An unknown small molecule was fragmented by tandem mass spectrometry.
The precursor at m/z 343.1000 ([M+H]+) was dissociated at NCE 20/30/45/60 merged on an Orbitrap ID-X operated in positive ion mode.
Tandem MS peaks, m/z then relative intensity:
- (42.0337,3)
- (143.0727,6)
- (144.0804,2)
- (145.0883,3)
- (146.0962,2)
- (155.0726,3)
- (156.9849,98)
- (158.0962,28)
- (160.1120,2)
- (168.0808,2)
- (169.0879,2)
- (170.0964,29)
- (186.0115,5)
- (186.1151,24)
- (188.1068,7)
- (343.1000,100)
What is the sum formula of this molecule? C19H16ClFN2O
Please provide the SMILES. Cn1cc2c3c(cccc31)CN(C(=O)c1cc(F)ccc1Cl)CC2
Substance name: (2-CHLORO-5-FLUOROPHENYL)(1-METHYL-1,3,4,6-TETRAHYDRO-5H-AZEPINO[5,4,3-CD]INDOL-5-YL)METHANONE
